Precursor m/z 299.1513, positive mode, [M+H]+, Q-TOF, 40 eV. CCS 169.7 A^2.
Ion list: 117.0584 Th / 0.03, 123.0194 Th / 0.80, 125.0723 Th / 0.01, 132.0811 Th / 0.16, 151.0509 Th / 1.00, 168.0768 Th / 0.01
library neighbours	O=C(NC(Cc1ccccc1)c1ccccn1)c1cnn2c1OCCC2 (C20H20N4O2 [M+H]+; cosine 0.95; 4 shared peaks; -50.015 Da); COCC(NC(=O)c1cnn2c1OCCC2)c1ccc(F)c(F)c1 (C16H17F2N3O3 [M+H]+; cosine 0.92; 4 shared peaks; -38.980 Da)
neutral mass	298.1430
formula	C16H18N4O2
precursor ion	C16H19N4O2+
smiles	c1ccnc2c1CCCC2NC(=O)c1cnn2c1OCCC2
name	N-[(8R)-5,6,7,8-tetrahydroquinolin-8-yl]-5H,6H,7H-pyrazolo[3,2-b][1,3]oxazine-3-carboxamide
